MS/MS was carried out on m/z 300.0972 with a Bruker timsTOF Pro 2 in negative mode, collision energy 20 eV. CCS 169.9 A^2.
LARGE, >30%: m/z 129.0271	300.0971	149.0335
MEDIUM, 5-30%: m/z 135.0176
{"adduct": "[M-H]-", "formula": "C13H14F3N3O2", "smiles": "Cc1ccc(C(C)NC(=O)Cn2ccc(C(F)(F)F)n2)o1"}
